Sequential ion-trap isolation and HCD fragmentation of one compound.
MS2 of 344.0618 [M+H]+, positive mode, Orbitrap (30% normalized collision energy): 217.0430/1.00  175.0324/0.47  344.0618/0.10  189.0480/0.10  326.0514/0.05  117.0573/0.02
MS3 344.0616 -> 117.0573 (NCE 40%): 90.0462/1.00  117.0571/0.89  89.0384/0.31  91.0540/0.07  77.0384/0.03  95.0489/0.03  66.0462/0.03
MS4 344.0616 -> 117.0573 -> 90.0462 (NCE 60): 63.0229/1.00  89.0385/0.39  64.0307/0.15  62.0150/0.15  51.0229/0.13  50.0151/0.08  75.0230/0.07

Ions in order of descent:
C17H15ClN3OS+ -(C9H8ClN2OS)-> C8H7N+ -(CHN)-> C7H6+
Formula: C17H14ClN3OS
Smiles: O=C(CSc1ncc(-c2ccccc2)[nH]1)Nc1cccc(Cl)c1
